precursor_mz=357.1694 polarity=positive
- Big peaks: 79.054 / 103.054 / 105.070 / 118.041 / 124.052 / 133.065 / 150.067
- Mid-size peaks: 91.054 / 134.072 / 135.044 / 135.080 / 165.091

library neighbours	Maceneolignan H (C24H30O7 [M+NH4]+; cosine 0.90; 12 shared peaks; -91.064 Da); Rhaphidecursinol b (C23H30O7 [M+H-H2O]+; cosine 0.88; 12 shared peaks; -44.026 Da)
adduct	[M+H-H2O]+
formula	C21H26O6
np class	Shikimates and Phenylpropanoids; Lignans
groups	phenol, alcohol, methoxy, benzene ring
name	Myrislignan
smiles	c1(OC)cc(CC=C)cc(OC)c1OC(C)C(O)c1ccc(O)c(OC)c1
main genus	Myristica
instrument	Orbitrap ID-X
collision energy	NCE 60
